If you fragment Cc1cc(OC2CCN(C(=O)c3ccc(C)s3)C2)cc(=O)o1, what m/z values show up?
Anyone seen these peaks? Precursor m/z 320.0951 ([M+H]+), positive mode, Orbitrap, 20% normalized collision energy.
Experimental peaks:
peakList:
  - [96.0441, 2, "C5H6NO+"]
  - [125.0053, 100, "C6H5OS+"]
  - [127.0387, 6, "C6H7O3+"]
  - [194.0634, 46, "C10H12NOS+"]
  - [320.0956, 6, "C16H18NO4S+"]
